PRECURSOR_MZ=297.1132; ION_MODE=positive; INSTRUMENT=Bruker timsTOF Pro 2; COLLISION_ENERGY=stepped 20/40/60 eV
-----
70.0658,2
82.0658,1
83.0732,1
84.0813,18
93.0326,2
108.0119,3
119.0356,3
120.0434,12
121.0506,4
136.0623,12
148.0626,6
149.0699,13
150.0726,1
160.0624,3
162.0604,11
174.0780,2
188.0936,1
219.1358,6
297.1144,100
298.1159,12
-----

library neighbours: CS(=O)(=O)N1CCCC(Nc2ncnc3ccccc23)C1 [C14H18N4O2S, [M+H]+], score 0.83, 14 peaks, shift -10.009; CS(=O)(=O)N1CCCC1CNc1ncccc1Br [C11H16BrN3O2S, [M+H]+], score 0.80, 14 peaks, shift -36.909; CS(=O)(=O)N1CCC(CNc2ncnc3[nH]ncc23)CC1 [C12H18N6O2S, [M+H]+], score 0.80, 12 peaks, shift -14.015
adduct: [M+H]+
candidate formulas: C11H16N6O2S (+1.3 ppm), C16H21FS2 (-3.2 ppm), C10H17F5O4 (+4.1 ppm), C9H15F3N6S (+9.5 ppm); 38 CHNOPSFCl formulas within 10 ppm
formula: C11H16N6O2S
precursor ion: C11H17N6O2S+
smiles: CS(=O)(=O)N1CCCC1CNc1ncnc2nc[nH]c12
